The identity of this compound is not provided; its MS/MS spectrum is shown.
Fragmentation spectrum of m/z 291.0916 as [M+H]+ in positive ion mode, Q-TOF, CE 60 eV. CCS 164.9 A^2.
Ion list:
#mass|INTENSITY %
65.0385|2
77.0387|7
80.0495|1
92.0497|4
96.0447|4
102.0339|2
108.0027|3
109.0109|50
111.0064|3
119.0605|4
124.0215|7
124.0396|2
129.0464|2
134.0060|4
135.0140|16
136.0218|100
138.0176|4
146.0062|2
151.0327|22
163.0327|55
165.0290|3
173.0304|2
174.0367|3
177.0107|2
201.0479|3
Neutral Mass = 290.0837
Precursor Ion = C13H15N4O2S+
Formula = C13H14N4O2S
Smiles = NC(=O)C1CN(c2nc3ccccc3s2)CC1C(N)=O
